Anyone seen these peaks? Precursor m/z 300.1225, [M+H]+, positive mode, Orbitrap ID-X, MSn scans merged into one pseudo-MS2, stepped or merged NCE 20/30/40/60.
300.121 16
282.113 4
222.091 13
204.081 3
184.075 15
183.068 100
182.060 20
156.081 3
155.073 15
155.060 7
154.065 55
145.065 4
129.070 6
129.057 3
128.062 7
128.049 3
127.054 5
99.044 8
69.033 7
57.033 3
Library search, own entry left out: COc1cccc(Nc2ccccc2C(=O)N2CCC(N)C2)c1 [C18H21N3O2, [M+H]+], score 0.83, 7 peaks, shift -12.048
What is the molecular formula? C17H17NO4
Candidate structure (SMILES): OC1COCC(N2c3ccccc3Oc3ccccc32)C1O
